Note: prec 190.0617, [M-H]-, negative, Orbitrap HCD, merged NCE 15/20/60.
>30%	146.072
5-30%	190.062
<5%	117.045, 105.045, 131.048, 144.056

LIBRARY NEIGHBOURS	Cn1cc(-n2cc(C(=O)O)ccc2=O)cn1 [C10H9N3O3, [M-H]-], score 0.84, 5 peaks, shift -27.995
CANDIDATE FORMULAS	C9H9N3O2 (-2.6 ppm)
FORMULA	C9H9N3O2
FRAGMENTS	146.072 C8H8N3-; 117.045 C7H5N2-
GROUPS	carboxylic acid; pyridine; pyrazole
SMILES	C(C(=O)O)n1cc2cc(C)cnc2n1
